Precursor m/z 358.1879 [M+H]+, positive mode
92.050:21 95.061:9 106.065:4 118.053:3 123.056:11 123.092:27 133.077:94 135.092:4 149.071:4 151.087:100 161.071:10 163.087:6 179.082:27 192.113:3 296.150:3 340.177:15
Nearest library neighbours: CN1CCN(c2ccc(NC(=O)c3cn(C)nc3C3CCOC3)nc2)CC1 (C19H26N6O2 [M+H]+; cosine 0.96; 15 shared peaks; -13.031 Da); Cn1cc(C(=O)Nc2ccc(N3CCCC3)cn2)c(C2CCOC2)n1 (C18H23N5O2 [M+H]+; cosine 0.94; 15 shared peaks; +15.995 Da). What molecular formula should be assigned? C18H23N5O3. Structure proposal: O1CCN(c2ccc(NC(=O)c3cn(C)nc3C3CCOC3)nc2)CC1. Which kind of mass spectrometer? Bruker timsTOF Pro 2. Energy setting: 40 eV. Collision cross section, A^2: 188.0.
